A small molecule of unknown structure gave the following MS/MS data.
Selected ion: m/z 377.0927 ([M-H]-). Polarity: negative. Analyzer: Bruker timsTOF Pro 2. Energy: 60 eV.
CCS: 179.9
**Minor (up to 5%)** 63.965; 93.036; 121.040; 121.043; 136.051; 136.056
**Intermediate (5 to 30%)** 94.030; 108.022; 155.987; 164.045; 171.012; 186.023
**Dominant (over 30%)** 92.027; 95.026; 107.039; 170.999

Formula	C16H18N4O5S
Smiles	COc1ccc(S(=O)(=O)N2CCN(C(=O)c3ccc(=O)[nH]n3)CC2)cc1
Name	6-[4-(4-methoxybenzenesulfonyl)piperazine-1-carbonyl]-2,3-dihydropyridazin-3-one
